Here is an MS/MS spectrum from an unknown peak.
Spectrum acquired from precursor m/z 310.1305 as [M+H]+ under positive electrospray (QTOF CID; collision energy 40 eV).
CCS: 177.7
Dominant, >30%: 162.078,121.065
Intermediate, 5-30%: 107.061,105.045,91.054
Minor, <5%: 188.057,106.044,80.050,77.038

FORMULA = C16H15N5O2
SMILES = COc1cccc(CC(=O)Nc2nnc(-c3ccccn3)[nH]2)c1
